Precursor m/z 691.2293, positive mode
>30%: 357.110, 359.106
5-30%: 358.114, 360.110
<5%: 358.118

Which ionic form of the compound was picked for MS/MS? [2M+Na]+
Identify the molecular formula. C16H19ClN4O2
Instrument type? Bruker timsTOF Pro 2
Energy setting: 20 eV
Collision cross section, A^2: 244.3
